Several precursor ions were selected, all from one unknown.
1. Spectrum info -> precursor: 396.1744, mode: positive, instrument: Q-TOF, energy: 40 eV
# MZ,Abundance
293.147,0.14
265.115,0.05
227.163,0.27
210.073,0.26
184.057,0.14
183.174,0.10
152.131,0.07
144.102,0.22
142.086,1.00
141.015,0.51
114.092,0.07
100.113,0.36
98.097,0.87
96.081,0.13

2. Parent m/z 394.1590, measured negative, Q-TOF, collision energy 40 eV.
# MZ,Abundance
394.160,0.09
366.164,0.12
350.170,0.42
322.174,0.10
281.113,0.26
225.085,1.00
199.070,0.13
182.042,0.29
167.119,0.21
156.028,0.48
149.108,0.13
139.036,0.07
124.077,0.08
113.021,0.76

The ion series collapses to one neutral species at 395.1671 from 396.1744 as [M+H]+; 395.1663 from 394.1590 as [M-H]-.
formula	C19H23F2N3O4
fragments	from the [M-H]- precursor, 350.170 C18H22F2N3O2-; 225.085 C11H11F2N2O-; 182.042 C9H6F2NO-; 156.028 C7H4F2NO-; 113.021 C6H3F2-
smiles	O=C(O)CN1CCCCC(N2CCN(C(=O)c3ccc(F)c(F)c3)CC2)C1=O
